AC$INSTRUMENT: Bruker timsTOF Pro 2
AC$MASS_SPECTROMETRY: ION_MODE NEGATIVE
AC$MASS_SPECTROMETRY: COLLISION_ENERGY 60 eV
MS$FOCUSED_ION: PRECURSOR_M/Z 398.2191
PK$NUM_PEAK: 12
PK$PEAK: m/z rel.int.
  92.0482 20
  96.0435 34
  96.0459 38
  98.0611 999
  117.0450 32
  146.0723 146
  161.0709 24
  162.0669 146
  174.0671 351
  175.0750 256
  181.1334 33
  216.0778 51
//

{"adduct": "[M-H]-", "neutral_mass": "399.2270", "candidate_formulas": "C13H33N7O5S (0.0 ppm), C21H29N5O3 (-1.7 ppm), C20H33NO7 (+1.7 ppm), C16H29N7O5 (+8.4 ppm); 52 CHNOPSFCl formulas within 10 ppm", "formula": "C21H29N5O3", "fragments": "216.0778 C11H10N3O2-; 181.1334 C10H17N2O-; 174.0671 C9H8N3O-; 162.0669 C8H8N3O-; 146.0723 C8H8N3-; 98.0611 C5H8NO-; 96.0459 C5H6NO-", "name": "1'-(3-{2-hydroxy-5,7-dimethylpyrazolo[1,5-a]pyrimidin-6-yl}propanoyl)-[1,3'-bipiperidin]-2-one", "smiles": "Cc1nc2cc(O)nn2c(C)c1CCC(=O)N1CCCC(N2CCCCC2=O)C1"}
